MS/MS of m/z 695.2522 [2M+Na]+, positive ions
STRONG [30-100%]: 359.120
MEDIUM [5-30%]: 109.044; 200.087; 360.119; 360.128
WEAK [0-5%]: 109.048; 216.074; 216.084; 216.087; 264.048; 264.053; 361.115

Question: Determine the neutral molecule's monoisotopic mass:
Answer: 336.1308
Question: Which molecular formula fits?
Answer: C17H21FN2O2S
Question: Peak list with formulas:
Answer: 359.120 C17H21FN2NaO2S+; 200.087 C13H11FN+; 109.044 C7H6F+
Question: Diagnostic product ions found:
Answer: 109.044 = fluorobenzyl
Question: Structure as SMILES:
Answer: CCN(CC)S(=O)(=O)c1ccc(NCc2ccccc2F)cc1
Question: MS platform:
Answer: Bruker timsTOF Pro 2
Question: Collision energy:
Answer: 60 eV
Question: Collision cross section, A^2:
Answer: 272.2
